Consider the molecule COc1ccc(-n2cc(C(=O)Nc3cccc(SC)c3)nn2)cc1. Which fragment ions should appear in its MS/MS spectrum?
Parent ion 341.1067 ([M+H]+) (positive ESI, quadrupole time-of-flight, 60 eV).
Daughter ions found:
[
[131.0370,100]
[93.0576,58] C6H7N+
[116.0499,57]
[133.0524,50]
[144.0452,48]
[104.0496,46] C7H6N+
[159.0324,42]
[103.0418,40] C7H5N+
[91.0543,38] C7H7+
[146.0608,35]
[117.0568,32]
[77.0388,30] C6H5+
[205.0764,24]
[105.0573,22]
[119.0493,21]
[222.0791,18]
[108.0447,18]
[195.0919,17]
[107.0497,16] C7H7O+
[89.0386,16] C7H5+
]
